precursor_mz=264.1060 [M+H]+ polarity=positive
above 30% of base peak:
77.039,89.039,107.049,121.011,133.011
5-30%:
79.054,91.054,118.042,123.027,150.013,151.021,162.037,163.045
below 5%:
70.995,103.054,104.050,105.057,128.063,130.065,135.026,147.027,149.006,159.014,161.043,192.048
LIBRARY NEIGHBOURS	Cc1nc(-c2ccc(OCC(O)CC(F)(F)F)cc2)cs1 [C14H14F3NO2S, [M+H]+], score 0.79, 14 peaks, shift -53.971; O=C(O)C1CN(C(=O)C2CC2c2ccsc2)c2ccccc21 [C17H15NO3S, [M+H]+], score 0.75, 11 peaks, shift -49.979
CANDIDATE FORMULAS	C14H17NO2S (+2.8 ppm), C11H15F2NO4 (+6.9 ppm), C7H17F3N3O2P (-8.8 ppm); 15 CHNOPSFCl formulas within 10 ppm
FORMULA	C14H17NO2S
PRECURSOR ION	C14H18NO2S+
DIAGNOSTIC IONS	77.039 = phenyl
SMILES	Cc1nc(-c2ccc(OCC(C)(C)O)cc2)cs1
INSTRUMENT	Bruker timsTOF Pro 2
COLLISION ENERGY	60 eV
CCS	168.4
